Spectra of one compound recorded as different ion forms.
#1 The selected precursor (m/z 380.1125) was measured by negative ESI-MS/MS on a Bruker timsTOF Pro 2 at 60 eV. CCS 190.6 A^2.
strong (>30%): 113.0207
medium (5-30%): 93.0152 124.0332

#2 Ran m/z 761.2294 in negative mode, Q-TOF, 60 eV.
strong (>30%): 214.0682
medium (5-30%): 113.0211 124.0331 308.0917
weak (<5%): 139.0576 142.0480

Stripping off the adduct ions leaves 381.1198 from 380.1125 as [M-H]-; 381.1183 from 761.2294 as [2M-H]-.
Which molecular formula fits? C19H18F3NO4
Exercise: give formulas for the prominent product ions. from the [M-H]- precursor, 124.0332 C7H5FO-; 113.0207 C6H3F2-; 93.0152 C6H2F-
Identify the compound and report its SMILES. COc1ccc(CC(=O)N(CCC(=O)O)Cc2ccc(F)c(F)c2)cc1F
